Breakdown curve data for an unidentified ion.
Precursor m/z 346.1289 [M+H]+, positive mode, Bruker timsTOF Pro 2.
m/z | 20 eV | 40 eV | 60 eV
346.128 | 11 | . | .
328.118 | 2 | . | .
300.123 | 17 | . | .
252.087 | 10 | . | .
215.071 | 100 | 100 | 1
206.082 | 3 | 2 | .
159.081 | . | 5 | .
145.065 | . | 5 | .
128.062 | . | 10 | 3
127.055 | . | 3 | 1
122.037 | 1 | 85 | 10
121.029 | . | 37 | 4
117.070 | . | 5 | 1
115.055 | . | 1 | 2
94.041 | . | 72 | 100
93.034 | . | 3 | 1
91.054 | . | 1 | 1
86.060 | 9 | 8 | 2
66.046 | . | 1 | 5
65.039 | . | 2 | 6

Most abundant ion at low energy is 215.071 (C13H11O3+); at high energy it is 94.041 (C6H6O+).
formula	C18H19NO6
smiles	Cc1oc(C(=O)N2CCOCC2C(=O)O)cc1COc1ccccc1
